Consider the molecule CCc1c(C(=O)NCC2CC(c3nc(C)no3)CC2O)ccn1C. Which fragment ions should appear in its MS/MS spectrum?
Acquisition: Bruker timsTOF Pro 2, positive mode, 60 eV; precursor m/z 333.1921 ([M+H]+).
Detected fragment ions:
136.076/100% (C8H10NO+)
93.058/45% (C6H7N+)
121.053/30%
108.081/28% (C7H10N+)
92.050/5% (C6H6N+)
107.073/3% (C7H9N+)
108.045/3% (C6H6NO+)
80.050/3% (C5H6N+)
Collision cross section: 187.5
